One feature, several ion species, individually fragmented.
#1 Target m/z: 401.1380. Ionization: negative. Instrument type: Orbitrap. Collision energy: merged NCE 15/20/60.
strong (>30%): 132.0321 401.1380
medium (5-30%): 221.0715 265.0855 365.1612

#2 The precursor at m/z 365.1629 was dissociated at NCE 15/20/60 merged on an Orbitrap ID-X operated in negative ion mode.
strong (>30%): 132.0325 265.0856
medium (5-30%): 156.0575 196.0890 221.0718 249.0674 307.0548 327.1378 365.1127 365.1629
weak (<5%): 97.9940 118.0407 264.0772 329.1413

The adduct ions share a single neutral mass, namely 366.1686 from 401.1380 as [M+Cl]-; 366.1702 from 365.1629 as [M-H]-.
Q: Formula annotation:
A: C20H22N4O3
Q: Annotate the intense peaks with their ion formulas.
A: from the [M+Cl]- precursor, 365.1612 C20H21N4O3-
Q: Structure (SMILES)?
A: O=C(NCc1ccccc1)Nc1ccc2onc(CN3CCOCC3)c2c1
